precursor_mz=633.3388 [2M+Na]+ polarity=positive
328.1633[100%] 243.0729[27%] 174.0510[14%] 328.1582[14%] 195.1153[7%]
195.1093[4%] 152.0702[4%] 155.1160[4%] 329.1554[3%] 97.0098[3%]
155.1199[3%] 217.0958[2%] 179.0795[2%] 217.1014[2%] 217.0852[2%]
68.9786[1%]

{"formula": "C16H23N3O3", "rdbe": "7", "smiles": "CC(=O)Nc1cccc(OCCNC(=O)NC2CCCC2)c1", "name": "N-(3-{2-[(cyclopentylcarbamoyl)amino]ethoxy}phenyl)acetamide", "instrument": "Bruker timsTOF Pro 2", "collision_energy": "60 eV", "ccs": "245.1"}
